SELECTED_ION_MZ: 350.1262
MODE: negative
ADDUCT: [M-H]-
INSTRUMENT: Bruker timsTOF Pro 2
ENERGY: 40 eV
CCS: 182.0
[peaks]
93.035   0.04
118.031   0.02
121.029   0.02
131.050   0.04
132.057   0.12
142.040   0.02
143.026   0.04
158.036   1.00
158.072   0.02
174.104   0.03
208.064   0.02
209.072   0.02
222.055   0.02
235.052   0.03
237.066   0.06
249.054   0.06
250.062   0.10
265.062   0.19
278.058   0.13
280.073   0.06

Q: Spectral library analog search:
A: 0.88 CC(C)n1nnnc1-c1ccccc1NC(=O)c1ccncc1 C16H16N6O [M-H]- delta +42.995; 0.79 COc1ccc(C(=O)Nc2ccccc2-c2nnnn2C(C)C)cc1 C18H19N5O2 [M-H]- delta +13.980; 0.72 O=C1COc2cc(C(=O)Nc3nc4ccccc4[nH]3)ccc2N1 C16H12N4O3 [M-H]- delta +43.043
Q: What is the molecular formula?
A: C18H17N5O3
Q: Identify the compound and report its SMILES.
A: CC(C)n1nnnc1-c1ccccc1NC(=O)c1ccc2c(c1)OCO2
